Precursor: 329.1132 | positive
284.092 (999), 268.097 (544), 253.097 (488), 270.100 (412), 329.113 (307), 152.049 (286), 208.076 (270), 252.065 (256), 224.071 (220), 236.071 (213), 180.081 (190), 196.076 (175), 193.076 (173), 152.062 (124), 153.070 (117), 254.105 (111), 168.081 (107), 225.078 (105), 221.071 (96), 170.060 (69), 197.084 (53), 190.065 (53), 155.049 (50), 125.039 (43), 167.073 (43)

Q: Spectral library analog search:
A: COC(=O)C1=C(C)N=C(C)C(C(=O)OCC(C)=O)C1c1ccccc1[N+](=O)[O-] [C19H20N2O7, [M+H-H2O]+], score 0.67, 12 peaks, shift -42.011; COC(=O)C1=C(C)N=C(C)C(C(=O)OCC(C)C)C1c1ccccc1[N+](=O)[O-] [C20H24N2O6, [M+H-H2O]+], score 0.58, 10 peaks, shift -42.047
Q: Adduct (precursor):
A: [M+H-H2O]+
Q: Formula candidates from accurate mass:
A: C17H18N2O6 (0.0 ppm), C14H22ClF3O4 (+1.8 ppm), C12H21F3N2O4S (-2.7 ppm), C10H24ClFN6S2 (-3.3 ppm), C11H27N2O4PS2 (+4.3 ppm); 44 CHNOPSFCl formulas within 5 ppm
Q: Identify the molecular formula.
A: C17H18N2O6
Q: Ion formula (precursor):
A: C17H17N2O5+
Q: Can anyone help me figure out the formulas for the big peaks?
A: 284.092 C16H14NO4+, 268.097 C16H14NO3+, 253.097 C15H13N2O2+
Q: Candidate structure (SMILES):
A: CC1=C(C(=O)OC)C(c2ccccc2[N+](=O)[O-])C(C(=O)OC)=C(C)N1
Q: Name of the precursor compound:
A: nifedipine
Q: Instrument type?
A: Orbitrap ID-X, MSn scans merged into one pseudo-MS2
Q: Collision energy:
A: stepped or merged NCE 20/30/40/60
